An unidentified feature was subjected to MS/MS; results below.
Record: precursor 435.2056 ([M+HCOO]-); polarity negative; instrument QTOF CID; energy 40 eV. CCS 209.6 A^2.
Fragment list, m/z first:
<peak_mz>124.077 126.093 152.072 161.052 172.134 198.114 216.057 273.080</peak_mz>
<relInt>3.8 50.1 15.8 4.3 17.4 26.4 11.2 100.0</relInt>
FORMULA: C20H27FN4O3
SMILES: C1C(OCC)C(C)(C)C1(O)CNC(=O)NCc1ccc(-n2ccnc2)c(F)c1
